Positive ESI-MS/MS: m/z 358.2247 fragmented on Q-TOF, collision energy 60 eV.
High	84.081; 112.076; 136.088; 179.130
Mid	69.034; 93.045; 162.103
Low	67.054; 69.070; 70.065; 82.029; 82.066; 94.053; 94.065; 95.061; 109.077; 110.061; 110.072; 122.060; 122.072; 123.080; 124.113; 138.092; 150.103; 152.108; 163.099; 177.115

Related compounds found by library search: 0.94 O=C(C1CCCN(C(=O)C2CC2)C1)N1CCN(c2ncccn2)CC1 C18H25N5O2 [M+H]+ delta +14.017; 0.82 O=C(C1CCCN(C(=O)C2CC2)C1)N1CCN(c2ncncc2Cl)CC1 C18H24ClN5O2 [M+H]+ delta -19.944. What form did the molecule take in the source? [M+H]+. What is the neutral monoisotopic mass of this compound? 357.2165. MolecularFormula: C19H27N5O2. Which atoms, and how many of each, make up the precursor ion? C19H28N5O2+. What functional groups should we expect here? amide, piperidine, piperazine, pyrimidine. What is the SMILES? Cc1nccc(N2CCN(C(=O)C3CCCN(C(=O)C4CC4)C3)CC2)n1.
